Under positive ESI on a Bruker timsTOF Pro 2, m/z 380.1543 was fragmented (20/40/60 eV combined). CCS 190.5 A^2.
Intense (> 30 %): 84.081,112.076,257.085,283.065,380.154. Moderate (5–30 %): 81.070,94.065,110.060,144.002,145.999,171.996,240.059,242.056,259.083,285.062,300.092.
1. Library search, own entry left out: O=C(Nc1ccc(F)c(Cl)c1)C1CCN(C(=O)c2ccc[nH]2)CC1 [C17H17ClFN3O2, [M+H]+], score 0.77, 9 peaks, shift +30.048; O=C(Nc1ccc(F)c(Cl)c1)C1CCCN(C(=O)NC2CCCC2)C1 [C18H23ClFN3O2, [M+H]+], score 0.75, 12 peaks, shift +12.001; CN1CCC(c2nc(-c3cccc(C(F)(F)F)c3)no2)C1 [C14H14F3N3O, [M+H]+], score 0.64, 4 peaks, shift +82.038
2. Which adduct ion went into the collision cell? [M+H]+
3. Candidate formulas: C19H23ClFN3O2 (+2.0 ppm), C17H19F6N3 (-3.4 ppm), C11H27ClFN5O4S (+3.7 ppm), C12H26FNO11 (-5.2 ppm), C13H23F5N3O2P (+5.9 ppm); 93 CHNOPSFCl formulas within 10 ppm
4. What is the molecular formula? C19H23ClFN3O2
5. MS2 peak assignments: 283.065 C13H13ClFN2O2+; 257.085 C12H15ClFN2O+; 144.002 C6H4ClFN+; 112.076 C6H10NO+; 84.081 C5H10N+
6. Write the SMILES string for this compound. O=C(Nc1ccc(F)c(Cl)c1)C1CCN(C(=O)NC2CC3CC3C2)CC1
